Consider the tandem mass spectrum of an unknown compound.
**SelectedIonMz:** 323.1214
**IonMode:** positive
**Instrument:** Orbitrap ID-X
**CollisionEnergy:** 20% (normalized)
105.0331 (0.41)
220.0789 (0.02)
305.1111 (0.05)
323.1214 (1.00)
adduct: [M+H]+
neutral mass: 322.1140
precursor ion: C19H19N2OS+
formula: C19H18N2OS
rdbe: 12
groups: amide; benzene ring; thiazole
name: INH6
smiles: Cc1cc(C)c(-c2csc(NC(=O)c3ccccc3)n2)c(C)c1
